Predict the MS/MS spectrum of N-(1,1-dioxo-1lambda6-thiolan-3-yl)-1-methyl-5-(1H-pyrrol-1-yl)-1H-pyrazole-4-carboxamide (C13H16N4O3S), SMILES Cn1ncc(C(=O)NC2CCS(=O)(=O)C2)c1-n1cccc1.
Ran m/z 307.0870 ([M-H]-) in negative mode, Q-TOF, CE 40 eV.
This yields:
307.0922   2 / 146.0713   2 "C8H8N3-" / 96.0460   15 "C5H6NO-" /
96.0430   2 / 91.0303   3 "C5H3N2-" / 79.0299   18 "C4H3N2-" /
78.9863   100 "CH3O2S-" / 66.0346   10 "C4H4N-" / 64.0068   15 /
63.9624   78 "O2S-"
CCS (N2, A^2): 170.3
